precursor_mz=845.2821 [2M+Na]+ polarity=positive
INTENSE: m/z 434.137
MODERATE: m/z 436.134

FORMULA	C21H22ClN5O2
INSTRUMENT	Bruker timsTOF Pro 2
COLLISION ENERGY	40 eV
CCS	281.7
